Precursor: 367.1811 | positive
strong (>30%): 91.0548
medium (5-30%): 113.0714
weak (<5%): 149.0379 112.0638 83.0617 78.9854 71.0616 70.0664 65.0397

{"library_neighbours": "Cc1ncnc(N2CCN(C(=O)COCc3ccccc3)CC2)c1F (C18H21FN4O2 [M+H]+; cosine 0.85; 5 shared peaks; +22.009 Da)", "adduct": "[M+H]+", "formula": "C17H26N4O3S", "precursor_ion": "C17H27N4O3S+", "diagnostic_ions": "91.0548 = benzyl/tropylium", "smiles": "C1CN(S(C)(=O)=O)CCN1C(=O)N1CCN(Cc2ccccc2)CC1", "instrument": "Bruker timsTOF Pro 2", "collision_energy": "60 eV", "ccs": "180.0"}
